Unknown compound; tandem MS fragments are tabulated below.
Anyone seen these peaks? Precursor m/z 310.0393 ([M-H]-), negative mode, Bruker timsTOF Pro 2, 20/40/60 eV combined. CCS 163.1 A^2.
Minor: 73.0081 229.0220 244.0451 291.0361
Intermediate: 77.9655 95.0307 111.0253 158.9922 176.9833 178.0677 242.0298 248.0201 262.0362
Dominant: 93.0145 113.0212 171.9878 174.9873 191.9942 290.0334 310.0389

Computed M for [M-H]-: 310.0393 + 1.0073 = 311.0466
69 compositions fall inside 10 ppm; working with C11H15F2NO3S2 (+1.4 ppm; RDBE 4).
Peak-by-peak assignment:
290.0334 C11H13FNO3S2-, loss of hydrogen fluoride (FH)
248.0201 C9H8F2NO3S-, loss of C2H6S
242.0298 C10H9FNO3S-, loss of CH5FS
191.9942 C6H4F2NO2S-, loss of C5H10OS
171.9878 C6H3FNO2S-, loss of C5H11FOS
158.9922 C6H4FO2S-, loss of C5H10FNOS
113.0212 C6H3F2-, loss of C5H11NO3S2
93.0145 C6H2F-, loss of C5H12FNO3S2
77.9655 NO2S-, loss of C11H14F2OS
Assign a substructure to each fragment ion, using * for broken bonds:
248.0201 *C(C)(O)CNS(=O)(=O)c1ccc(F)cc1F
191.9942 *NS(=O)(=O)c1ccc(F)cc1F
113.0212 *c1ccc(F)cc1F
77.9655 *NS(*)(=O)=O
These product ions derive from C(SC)C(C)(O)CNS(=O)(=O)c1ccc(F)cc1F, molecular formula C11H15F2NO3S2.
